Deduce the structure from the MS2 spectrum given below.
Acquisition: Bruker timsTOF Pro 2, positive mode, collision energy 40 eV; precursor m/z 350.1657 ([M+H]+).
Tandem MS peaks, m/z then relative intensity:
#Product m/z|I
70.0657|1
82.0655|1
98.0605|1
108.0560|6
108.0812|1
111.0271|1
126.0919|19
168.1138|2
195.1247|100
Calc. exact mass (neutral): 349.1572. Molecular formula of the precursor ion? C16H24N5O2S+. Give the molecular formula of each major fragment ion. 195.1247 C9H15N4O+, 126.0919 C7H12NO+, 108.0560 C5H6N3+. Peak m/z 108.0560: C5H6N3+. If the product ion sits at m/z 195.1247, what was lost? C7H9NOS. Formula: C16H23N5O2S. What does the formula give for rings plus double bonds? 8. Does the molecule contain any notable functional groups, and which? amide, tertiary amine, morpholine, thiophene. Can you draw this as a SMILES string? n1(CC2CN(C(C)C(=O)NCCc3cccs3)CCO2)cncn1.
